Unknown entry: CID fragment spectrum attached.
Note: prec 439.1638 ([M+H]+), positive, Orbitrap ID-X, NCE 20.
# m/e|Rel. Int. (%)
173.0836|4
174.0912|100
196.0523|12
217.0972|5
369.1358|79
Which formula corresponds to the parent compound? C22H23ClN6O2. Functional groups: amide; methoxy; benzene ring; indole; aryl chloride. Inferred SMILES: c1(OC)ccc2[nH]cc(CCNC(=O)CC(Cn3cnnn3)c3ccc(Cl)cc3)c2c1.
